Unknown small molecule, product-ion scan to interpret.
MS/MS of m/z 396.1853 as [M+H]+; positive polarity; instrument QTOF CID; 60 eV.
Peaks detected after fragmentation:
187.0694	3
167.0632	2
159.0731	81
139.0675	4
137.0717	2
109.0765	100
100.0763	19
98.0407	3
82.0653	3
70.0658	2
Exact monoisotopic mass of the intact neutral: 395.1769. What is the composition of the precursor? C18H24F2N5O3+. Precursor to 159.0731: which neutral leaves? C11H15N3O3. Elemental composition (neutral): C18H23F2N5O3. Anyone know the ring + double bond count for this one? 9. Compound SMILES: Cc1nn(C(F)F)c(C)c1CC(=O)NC1(c2nc(C3CC3)no2)CCOCC1.
